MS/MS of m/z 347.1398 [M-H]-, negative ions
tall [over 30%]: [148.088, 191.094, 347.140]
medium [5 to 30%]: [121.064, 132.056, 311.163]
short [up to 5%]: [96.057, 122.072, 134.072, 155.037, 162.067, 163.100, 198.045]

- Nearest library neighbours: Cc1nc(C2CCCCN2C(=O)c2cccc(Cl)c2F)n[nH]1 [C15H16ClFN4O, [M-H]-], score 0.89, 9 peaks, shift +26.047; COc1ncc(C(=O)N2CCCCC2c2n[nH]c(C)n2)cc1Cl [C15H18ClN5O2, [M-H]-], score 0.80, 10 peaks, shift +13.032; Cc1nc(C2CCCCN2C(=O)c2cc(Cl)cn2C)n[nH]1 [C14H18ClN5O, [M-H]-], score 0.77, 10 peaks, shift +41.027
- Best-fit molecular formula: C16H21ClN6O
- Parent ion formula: C16H20ClN6O-
- Assign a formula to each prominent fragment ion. 311.163 C16H19N6O-; 191.094 C9H11N4O-; 148.088 C8H10N3-; 132.056 C7H6N3-; 122.072 C6H8N3-
- Chemical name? 5-chloro-4-[2-(5-methyl-1H-1,2,4-triazol-3-yl)piperidine-1-carbonyl]-2-(propan-2-yl)pyrimidine
- Write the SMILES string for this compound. Cc1nc(C2CCCCN2C(=O)c2nc(C(C)C)ncc2Cl)n[nH]1
- MS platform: Bruker timsTOF Pro 2
- Which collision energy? stepped 20/40/60 eV
- CCS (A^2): 183.3
